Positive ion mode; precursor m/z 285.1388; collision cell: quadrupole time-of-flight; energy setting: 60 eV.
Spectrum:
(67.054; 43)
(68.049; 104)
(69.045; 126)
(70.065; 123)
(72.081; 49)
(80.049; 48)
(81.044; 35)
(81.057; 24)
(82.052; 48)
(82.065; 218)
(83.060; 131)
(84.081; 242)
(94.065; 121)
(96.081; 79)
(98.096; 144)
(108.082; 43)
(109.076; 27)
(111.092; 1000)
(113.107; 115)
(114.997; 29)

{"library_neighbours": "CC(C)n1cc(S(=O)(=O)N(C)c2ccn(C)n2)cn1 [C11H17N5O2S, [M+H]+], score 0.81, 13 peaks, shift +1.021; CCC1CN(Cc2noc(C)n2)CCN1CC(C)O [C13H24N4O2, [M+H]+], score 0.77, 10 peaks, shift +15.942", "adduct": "[M+H]+", "neutral_mass": "284.1307", "formula": "C12H20N4O2S", "fragments": "113.107 C6H13N2+, 111.092 C6H11N2+, 98.096 C6H12N+, 94.065 C6H8N+, 84.081 C5H10N+, 82.065 C5H8N+, 70.065 C4H8N+, 69.045 C3H5N2+", "diagnostic_ions": "70.065 = pyrrolinium (proline/pyrrolidine immonium)", "smiles": "CC1CC(N2CCCC2)CN1S(=O)(=O)c1ncc[nH]1"}
